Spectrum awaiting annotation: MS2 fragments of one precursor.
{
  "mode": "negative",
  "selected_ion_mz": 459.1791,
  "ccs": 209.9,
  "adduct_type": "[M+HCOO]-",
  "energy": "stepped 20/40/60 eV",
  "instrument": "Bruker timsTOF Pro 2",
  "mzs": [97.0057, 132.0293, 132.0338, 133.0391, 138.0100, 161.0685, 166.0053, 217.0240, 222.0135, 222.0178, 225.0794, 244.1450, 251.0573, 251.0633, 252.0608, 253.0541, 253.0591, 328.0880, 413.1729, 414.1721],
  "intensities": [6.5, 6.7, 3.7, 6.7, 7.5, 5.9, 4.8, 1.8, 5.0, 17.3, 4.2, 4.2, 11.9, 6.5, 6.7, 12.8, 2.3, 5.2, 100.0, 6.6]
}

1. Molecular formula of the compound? C22H27ClN4O2
2. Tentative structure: CCN(CC(=O)NCc1ccc(Cl)cc1)C(=O)c1cccnc1N1CCCCC1
